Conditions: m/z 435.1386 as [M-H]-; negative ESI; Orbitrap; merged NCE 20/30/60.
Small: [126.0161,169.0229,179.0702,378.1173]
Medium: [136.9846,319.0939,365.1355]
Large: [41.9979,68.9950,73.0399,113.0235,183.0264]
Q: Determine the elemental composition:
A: C18H23F3N2O7
Q: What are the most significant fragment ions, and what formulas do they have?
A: 378.1173 C16H19F3NO6-; 365.1355 C17H21N2O7-; 319.0939 C15H15N2O6-; 169.0229 C4H4F3N2O2-; 41.9979 CNO-
Q: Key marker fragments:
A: 41.9979 = cyanate
Q: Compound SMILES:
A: CCOC(=O)C1C(c2cc(OC)c(OC)c(OC)c2)NC(=O)N(C)C1(O)C(F)(F)F
Q: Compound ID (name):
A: ethyl 6-hydroxy-1-methyl-2-oxo-6-(trifluoromethyl)-4-(3,4,5-trimethoxyphenyl)hexahydro-5-pyrimidinecarboxylate
